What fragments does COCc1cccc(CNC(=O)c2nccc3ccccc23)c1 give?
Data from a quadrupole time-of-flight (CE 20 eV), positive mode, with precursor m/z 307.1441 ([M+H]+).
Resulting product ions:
[275.119 100] [C18H15N2O+] [105.071 26] [C8H9+] [135.081 25] [C9H11O+] [258.092 21] [C18H12NO+] [247.124 4] [C17H15N2+] [307.145 4] [C19H19N2O2+] [119.074 4] [C8H9N+] [246.092 3] [C17H12NO+]
